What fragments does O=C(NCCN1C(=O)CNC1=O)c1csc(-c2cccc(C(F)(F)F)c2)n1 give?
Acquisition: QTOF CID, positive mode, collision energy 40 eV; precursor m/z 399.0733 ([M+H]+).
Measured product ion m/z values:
strong (>30%): 256.0043 [C11H5F3NOS+]
medium (5-30%): 127.0503 [C5H7N2O2+] 228.0092 274.0149 99.0555 [C4H7N2O+]
weak (<5%): 299.0464 [C13H10F3N2OS+]
